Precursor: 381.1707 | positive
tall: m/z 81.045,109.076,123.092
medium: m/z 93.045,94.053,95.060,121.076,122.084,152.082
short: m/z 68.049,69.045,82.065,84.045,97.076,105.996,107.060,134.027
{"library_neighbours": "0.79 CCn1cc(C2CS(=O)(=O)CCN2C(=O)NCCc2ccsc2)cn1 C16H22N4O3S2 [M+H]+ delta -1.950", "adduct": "[M+H]+", "neutral_mass": "380.1631", "formula": "C16H24N6O3S", "fragments": "123.092 C7H11N2+; 109.076 C6H9N2+; 81.045 C4H5N2+", "smiles": "CCn1cc(C2CS(=O)(=O)CCN2C(=O)NCCCn2cccn2)cn1", "name": "3-(1-ethyl-1H-pyrazol-4-yl)-1,1-dioxo-N-[3-(1H-pyrazol-1-yl)propyl]-1lambda6-thiomorpholine-4-carboxamide", "instrument": "Bruker timsTOF Pro 2", "collision_energy": "60 eV", "ccs": "190.8"}
